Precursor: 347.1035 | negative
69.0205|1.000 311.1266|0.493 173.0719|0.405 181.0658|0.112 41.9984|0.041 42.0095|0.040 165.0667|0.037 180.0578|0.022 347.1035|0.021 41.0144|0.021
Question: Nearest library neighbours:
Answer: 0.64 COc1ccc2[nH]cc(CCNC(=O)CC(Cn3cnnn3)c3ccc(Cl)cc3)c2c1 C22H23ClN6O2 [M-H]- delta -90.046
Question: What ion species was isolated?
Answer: [M+Cl]-
Question: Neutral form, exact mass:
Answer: 312.1335
Question: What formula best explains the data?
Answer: C15H16N6O2
Question: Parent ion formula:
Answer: C15H16ClN6O2-
Question: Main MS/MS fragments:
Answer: 311.1266 C15H15N6O2-, 173.0719 C10H9N2O-, 69.0205 CHN4-, 41.9984 CNO-
Question: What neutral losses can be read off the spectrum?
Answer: ClH (hydrogen chloride) to 311.1266
Question: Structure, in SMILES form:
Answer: Cc1cc(=O)[nH]c2cc(NC(=O)CCCn3cnnn3)ccc12
Question: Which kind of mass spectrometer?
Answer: Orbitrap ID-X, MSn scans merged into one pseudo-MS2
Question: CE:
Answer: NCE 15/20/40/60 merged
